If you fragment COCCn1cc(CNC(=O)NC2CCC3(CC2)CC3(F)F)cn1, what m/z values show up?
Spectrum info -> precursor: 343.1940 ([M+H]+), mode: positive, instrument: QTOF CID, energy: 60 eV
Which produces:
80.050 : 8, 81.045 : 100, 95.061 : 82, 97.045 : 3, 105.071 : 3, 107.061 : 49, 109.077 : 8, 124.052 : 3, 127.087 : 25, 139.088 : 54, 150.067 : 22, 182.094 : 10
Collision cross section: 191.8
